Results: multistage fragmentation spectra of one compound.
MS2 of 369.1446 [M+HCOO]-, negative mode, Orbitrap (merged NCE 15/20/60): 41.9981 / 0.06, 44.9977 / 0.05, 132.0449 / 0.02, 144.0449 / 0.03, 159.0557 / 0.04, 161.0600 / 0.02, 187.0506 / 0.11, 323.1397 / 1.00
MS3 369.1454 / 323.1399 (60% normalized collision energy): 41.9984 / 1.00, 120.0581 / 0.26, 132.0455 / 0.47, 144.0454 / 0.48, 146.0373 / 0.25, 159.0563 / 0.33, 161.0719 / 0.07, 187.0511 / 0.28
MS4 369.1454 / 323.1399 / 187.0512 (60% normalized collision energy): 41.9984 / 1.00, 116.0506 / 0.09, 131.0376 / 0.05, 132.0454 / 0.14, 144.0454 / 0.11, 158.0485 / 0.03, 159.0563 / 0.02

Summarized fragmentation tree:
C20H21N2O5-, minus CH2O2 gives C19H19N2O3-, minus C9H12O gives C10H7N2O2-
Formula: C19H20N2O3
Smiles: COc1cc(CC(=O)Nc2cccc3c2CCNC3=O)ccc1C
